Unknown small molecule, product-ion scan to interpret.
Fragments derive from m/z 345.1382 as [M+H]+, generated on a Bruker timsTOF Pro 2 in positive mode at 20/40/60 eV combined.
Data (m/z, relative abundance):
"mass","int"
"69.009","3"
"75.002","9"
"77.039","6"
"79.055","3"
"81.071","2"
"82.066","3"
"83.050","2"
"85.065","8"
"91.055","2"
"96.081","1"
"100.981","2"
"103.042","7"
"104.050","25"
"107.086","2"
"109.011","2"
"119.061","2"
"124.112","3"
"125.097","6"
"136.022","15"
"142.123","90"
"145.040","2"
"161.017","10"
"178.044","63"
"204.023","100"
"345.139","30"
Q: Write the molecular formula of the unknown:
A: C17H20N4O2S
Q: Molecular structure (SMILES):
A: O=C(Nc1nnc(-c2ccccc2)s1)NC1(C2CCCCO2)CC1
Q: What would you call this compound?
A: 3-[1-(oxan-2-yl)cyclopropyl]-1-(5-phenyl-1,3,4-thiadiazol-2-yl)urea
